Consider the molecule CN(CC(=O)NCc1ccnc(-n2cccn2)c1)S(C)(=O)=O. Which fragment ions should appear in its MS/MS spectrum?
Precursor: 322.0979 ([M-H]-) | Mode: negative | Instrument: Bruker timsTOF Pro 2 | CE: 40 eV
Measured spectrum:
#m/e | INTENSITY
63.9632 | 14
67.0318 | 6
78.9865 | 27
108.0134 | 25
117.0457 | 5
144.0574 | 100
146.0727 | 5
158.0726 | 16
173.0836 | 12
244.1210 | 61
